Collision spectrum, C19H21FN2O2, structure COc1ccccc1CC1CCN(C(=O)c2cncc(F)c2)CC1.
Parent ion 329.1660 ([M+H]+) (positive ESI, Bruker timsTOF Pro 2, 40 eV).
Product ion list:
76.019(4%)
91.055(16%) (C7H7+)
93.070(3%) (C7H9+)
96.025(60%) (C5H3FN+)
96.081(4%) (C6H10N+)
121.065(15%) (C8H9O+)
124.020(100%) (C6H3FNO+)
126.036(8%) (C6H5FNO+)
147.081(3%) (C10H11O+)
161.096(2%) (C11H13O+)
204.139(12%)
207.093(3%) (C11H12FN2O+)
329.166(2%) (C19H22FN2O2+)
CCS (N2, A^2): 183.3
